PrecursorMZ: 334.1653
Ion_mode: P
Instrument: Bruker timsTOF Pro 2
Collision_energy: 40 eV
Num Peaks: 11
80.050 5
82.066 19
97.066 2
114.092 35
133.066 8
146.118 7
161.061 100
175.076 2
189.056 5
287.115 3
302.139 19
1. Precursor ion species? [M+H]+
2. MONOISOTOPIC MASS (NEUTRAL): 333.1576
3. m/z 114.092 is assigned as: C6H12NO+
4. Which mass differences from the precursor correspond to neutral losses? CH4O (methanol) to 302.139
5. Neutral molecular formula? C18H23NO5
6. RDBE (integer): 8
7. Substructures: amide, methoxy, benzene ring, pyrrolidine, furan
8. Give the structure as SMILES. COCC1CC(OC)CN1C(=O)Cc1coc2cc(OC)ccc12
9. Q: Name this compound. 2-(6-methoxy-1-benzofuran-3-yl)-1-[(2S,4S)-4-methoxy-2-(methoxymethyl)pyrrolidin-1-yl]ethan-1-one
